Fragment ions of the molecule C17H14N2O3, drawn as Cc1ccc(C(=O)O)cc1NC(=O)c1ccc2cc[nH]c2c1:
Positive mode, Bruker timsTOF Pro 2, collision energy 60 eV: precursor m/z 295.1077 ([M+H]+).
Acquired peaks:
strong (>30%): 116.050
medium (5-30%): 144.045 118.066 91.055 89.039
weak (<5%): 107.050 77.039
Ion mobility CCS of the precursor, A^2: 172.2
